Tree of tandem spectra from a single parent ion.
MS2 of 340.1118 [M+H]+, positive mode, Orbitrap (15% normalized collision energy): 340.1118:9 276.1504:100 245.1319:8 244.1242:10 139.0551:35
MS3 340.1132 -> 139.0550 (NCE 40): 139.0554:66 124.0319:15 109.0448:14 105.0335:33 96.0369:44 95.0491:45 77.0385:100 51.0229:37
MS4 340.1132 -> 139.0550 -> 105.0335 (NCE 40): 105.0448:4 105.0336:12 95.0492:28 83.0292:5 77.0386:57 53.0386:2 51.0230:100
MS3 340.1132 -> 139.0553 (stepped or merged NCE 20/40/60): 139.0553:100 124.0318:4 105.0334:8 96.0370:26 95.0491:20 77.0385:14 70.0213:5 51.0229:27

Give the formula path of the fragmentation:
C15H19FN3O3S+ -(C7H11N3O2S)-> C8H8FO+ -(CH3F)-> C7H5O+
Formula:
C15H18FN3O3S
Compound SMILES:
COc1ccc(CS(=O)(=O)c2nnc3n2CCCCC3)cc1F
